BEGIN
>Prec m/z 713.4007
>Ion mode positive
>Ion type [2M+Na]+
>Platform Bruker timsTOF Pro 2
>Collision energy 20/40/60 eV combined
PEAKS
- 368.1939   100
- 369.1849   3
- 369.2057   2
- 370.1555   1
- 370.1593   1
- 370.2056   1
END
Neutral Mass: 345.2052
Formula: C19H27N3O3
Fragments: 368.1939 C19H27N3NaO3+
